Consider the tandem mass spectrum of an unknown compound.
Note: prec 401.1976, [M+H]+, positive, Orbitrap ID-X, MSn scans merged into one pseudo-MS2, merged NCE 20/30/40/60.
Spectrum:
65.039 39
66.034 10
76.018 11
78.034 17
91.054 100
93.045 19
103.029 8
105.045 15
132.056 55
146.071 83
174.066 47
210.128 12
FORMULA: C24H24N4O2
SMILES: O=C(CCc1nc2ncccc2[nH]1)N(Cc1ccccc1)CC(O)c1ccccc1
